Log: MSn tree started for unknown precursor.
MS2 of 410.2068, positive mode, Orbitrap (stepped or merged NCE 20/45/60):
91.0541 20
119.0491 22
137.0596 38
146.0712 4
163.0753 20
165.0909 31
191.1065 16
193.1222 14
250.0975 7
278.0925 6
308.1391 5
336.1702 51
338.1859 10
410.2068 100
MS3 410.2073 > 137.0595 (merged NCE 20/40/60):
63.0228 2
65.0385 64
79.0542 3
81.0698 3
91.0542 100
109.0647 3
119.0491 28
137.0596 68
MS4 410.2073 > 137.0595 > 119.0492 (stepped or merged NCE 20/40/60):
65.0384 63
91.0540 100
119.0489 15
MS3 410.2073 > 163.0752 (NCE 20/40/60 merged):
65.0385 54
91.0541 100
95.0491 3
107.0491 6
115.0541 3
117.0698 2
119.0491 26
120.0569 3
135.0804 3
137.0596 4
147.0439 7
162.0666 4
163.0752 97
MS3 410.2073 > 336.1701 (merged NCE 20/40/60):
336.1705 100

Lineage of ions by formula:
C23H28N3O4+ -(C15H19N3O2)-> C8H9O2+ -(H2O)-> C8H7O+
C23H28N3O4+ -(C13H17N3O2)-> C10H11O2+
C23H28N3O4+ -(C3H6O2)-> C20H22N3O2+
- Adduct: [M+H]+
- Formula: C23H27N3O4
- Tentative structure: CCOC(=O)c1nc(NCCc2ccc(OCC)c(OCC)c2)c2ccccc2n1
